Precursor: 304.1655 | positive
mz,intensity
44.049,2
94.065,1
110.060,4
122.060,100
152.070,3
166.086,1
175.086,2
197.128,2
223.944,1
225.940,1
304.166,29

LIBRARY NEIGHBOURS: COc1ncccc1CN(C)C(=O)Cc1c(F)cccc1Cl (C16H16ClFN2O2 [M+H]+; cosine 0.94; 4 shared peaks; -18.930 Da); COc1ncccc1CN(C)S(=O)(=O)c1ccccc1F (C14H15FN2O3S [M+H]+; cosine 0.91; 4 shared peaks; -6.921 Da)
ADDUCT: [M+H]+
CANDIDATE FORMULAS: C16H21N3O3 (-0.2 ppm), C13H25ClF3NO (+1.8 ppm), C10H22N7O2P (+3.2 ppm), C9H18FN9O2 (+4.9 ppm); 12 CHNOPSFCl formulas within 5 ppm
FORMULA: C16H21N3O3
FRAGMENTS: 122.060 C7H8NO+, 110.060 C6H8NO+
SMILES: COc1ncccc1CN(C)C(=O)CCc1c(C)noc1C
NAME: 3-(3,5-DIMETHYL-1,2-OXAZOL-4-YL)-N-[(2-METHOXYPYRIDIN-3-YL)METHYL]-N-METHYLPROPANAMIDE
INSTRUMENT: Orbitrap ID-X
COLLISION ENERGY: 20% (normalized)
